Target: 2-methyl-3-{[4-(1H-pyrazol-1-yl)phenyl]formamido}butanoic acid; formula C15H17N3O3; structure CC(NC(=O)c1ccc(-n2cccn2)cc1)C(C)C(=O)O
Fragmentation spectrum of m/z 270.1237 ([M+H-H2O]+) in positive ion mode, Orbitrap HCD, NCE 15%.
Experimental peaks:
m/z (Th) | rel_int % | annotation
83.0488 | 13 | C5H7O+
171.0554 | 100 | C10H7N2O+
214.0976 | 11 | C12H12N3O+
270.1246 | 20 | C15H16N3O2+
